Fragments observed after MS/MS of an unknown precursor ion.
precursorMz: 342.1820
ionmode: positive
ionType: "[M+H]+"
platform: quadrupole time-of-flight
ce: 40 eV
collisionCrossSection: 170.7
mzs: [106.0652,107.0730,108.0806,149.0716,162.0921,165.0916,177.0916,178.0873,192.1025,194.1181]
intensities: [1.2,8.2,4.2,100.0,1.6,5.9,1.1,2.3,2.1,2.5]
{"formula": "C19H23N3O3", "smiles": "O=C(NCc1ccc(C)nc1)N1CCc2cc(OC)c(OC)cc2C1"}
